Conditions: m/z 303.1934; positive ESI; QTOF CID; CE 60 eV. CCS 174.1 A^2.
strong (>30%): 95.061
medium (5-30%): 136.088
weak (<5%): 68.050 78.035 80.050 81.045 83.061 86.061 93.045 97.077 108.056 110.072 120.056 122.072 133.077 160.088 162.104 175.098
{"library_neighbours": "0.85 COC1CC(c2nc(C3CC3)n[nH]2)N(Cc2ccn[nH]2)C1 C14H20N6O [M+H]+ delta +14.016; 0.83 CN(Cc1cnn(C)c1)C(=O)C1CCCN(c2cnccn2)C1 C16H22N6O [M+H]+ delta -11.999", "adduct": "[M+H]+", "candidate_formulas": "C15H22N6O (+2.0 ppm), C9H24F2N6O3 (-5.5 ppm), C17H31ClS (+8.7 ppm); 16 CHNOPSFCl formulas within 10 ppm", "formula": "C15H22N6O", "groups": "methoxy, tertiary amine, pyrrolidine, imidazole", "name": "3-cyclopropyl-5-[(2S,4R)-4-methoxy-1-[(1-methyl-1H-imidazol-5-yl)methyl]pyrrolidin-2-yl]-1H-1,2,4-triazole", "smiles": "COC1CC(c2nc(C3CC3)n[nH]2)N(Cc2cncn2C)C1"}
